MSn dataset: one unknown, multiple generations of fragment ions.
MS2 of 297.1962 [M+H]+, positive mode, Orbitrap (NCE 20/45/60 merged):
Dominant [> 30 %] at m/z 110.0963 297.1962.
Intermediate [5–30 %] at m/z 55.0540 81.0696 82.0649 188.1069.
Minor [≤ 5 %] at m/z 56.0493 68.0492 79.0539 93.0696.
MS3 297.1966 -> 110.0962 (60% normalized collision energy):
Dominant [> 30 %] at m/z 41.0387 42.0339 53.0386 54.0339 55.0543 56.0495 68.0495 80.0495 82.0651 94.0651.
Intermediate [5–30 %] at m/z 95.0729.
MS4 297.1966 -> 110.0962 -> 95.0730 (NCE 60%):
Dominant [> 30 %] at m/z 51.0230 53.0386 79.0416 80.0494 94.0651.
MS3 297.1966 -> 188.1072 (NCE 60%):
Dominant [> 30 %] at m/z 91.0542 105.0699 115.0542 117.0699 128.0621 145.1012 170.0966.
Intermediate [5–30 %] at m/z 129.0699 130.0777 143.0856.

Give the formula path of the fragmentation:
C19H25N2O+ -(C12H13NO)-> C7H12N+ -(CH3)-> C6H9N+
C19H25N2O+ -(C7H11N)-> C12H14NO+
{"formula": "C19H24N2O", "smiles": "O=C1c2cccc3c2C(CCC3)CN1C1CN2CCC1CC2", "name": "Palonosetron"}
